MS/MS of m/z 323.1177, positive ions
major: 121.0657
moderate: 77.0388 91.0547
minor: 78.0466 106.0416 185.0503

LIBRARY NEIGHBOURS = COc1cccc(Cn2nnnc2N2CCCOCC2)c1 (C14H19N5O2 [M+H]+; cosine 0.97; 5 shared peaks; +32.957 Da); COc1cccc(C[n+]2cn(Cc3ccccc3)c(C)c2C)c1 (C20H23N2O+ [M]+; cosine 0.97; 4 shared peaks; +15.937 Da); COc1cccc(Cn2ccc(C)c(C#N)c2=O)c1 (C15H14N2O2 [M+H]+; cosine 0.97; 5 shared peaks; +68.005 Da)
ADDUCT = [M+H]+
CANDIDATE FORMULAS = C14H18N4O3S (+1.4 ppm), C11H22N4O3S2 (-9.0 ppm), C18H20ClFO2 (-9.8 ppm); 61 CHNOPSFCl formulas within 10 ppm
FORMULA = C14H18N4O3S
SMILES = COc1cccc(CS(=O)(=O)NC2CCCn3ncnc32)c1
NAME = 1-(3-methoxyphenyl)-N-{5H,6H,7H,8H-[1,2,4]triazolo[1,5-a]pyridin-8-yl}methanesulfonamide
INSTRUMENT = Bruker timsTOF Pro 2
COLLISION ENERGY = 40 eV
CCS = 167.6
